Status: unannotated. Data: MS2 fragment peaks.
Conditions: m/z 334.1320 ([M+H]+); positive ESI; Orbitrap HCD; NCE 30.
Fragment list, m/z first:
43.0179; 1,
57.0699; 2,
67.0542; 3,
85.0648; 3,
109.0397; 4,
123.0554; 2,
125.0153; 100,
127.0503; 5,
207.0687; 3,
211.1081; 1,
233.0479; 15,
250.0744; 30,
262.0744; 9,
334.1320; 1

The [M+H]+ assignment implies a neutral mass of 334.1320 - 1.0073 = 333.1247 Da.
Mass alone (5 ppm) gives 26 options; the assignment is C17H20ClN3O2, error +1.0 ppm, RDBE 9.
Fragment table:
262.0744 C13H13ClN3O+, loss of C4H8O
250.0744 C12H13ClN3O+, loss of C5H8O
233.0479 C12H10ClN2O+, loss of C5H11NO
125.0153 C7H6Cl+, loss of C10H15N3O2; chlorobenzyl
109.0397 C5H5N2O+, loss of C12H16ClNO
Structural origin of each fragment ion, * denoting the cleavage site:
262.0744 *C(*)n1nc(C)cc1C(=O)NCc1ccccc1Cl
250.0744 *n1nc(C)cc1C(=O)NCc1ccccc1Cl
125.0153 *Cc1ccccc1Cl
109.0397 *C(=O)c1cc(C)nn1*
The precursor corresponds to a C17H20ClN3O2 species with structure Cc1cc(C(=O)NCc2ccccc2Cl)n(C2CCOCC2)n1.
